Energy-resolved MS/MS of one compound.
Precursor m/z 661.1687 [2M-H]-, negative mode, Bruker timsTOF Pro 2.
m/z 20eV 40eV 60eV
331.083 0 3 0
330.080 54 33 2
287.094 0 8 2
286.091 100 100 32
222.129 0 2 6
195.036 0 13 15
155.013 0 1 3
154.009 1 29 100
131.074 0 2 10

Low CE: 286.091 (C16H16NO2S-) most intense. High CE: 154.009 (C7H6O2S-) most intense.
1. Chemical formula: C17H17NO4S
2. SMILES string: O=C(O)Cc1ccc(S(=O)(=O)Nc2ccc3c(c2)CCC3)cc1
3. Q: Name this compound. 2-{4-[(2,3-dihydro-1H-inden-5-yl)sulfamoyl]phenyl}acetic acid
